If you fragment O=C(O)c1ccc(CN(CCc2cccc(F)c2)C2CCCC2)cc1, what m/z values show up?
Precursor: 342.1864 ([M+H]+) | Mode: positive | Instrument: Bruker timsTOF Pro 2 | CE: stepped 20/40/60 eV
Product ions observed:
77.039:8[C6H5+] 98.097:2[C6H12N+] 103.055:4[C8H7+] 107.050:57[C7H7O+] 123.061:6[C8H8F+] 135.045:96[C8H7O2+] 138.072:4[C8H9FN+] 164.071:12[C9H10NO2+] 206.135:3[C13H17FN+] 274.124:17[C16H17FNO2+] 342.187:100[C21H25FNO2+]
CCS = 179.4
